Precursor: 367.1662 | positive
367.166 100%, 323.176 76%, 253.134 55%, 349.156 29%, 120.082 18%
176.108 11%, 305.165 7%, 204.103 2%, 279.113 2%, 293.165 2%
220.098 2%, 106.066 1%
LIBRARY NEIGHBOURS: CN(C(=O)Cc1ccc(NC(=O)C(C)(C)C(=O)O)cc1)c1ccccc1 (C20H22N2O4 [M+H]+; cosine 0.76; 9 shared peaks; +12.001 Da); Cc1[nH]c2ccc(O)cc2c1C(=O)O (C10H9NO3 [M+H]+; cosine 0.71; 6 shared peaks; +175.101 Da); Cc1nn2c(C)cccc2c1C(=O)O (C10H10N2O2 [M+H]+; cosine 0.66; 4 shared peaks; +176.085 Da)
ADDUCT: [M+H]+
CANDIDATE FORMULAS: C9H25F3N8S2 (-1.8 ppm), C21H22N2O4 (+2.6 ppm), C17H26F3O3P (+4.8 ppm), C20H25F2O2P (+7.9 ppm); 79 CHNOPSFCl formulas within 10 ppm
FORMULA: C21H22N2O4
FRAGMENTS: 349.156 C21H21N2O3+, 323.176 C20H23N2O2+, 305.165 C20H21N2O+, 253.134 C16H17N2O+, 176.108 C11H14NO+, 120.082 C8H10N+
GROUPS: carboxylic acid; amide; benzene ring
SMILES: CC(C)(C(=O)O)C(=O)Nc1ccc(CC(=O)N2CCc3ccccc32)cc1
INSTRUMENT: Bruker timsTOF Pro 2
COLLISION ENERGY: 20 eV
CCS: 199.0
